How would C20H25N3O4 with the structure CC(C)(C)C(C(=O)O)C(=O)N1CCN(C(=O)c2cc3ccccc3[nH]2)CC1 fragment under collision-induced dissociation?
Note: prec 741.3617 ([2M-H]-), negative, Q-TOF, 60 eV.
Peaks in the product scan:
116.051:2 185.072:7 228.114:48 326.188:100
Ion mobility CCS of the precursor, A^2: 272.0
